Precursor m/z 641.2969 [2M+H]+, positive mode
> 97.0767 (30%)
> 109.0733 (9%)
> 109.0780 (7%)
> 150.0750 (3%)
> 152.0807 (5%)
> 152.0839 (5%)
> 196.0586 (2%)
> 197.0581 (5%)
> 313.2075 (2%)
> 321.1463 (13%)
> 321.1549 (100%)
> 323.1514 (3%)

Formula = C16H18F2N4O
Fragments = 152.0807 C7H10N3O+; 97.0767 C5H9N2+
Name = N-[(3,5-dimethyl-1H-pyrazol-4-yl)methyl]-5,7-difluoro-1,2,3,4-tetrahydroisoquinoline-2-carboxamide
Smiles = Cc1n[nH]c(C)c1CNC(=O)N1CCc2c(F)cc(F)cc2C1
Instrument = Bruker timsTOF Pro 2
Collision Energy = 40 eV
Ccs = 238.4
